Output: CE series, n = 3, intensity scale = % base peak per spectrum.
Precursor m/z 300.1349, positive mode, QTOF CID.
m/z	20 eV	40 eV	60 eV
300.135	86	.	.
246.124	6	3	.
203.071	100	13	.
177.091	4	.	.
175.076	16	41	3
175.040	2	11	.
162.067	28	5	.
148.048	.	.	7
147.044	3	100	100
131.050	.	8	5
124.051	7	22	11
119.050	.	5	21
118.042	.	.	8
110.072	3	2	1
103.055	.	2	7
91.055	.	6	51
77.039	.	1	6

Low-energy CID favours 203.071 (C12H11O3+), whereas high-energy CID favours 147.044 (C9H7O2+).
Ion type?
[M+H]+
Assign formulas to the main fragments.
203.071 C12H11O3+; 175.076 C11H11O2+; 175.040 C10H7O3+; 162.067 C8H8N3O+; 147.044 C9H7O2+; 124.051 C5H6N3O+; 119.050 C8H7O+; 91.055 C7H7+
Formula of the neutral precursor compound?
C16H17N3O3
Assigned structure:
CCOc1ccc2c(c1)C=C(C(=O)Nc1cnn(C)c1)CO2
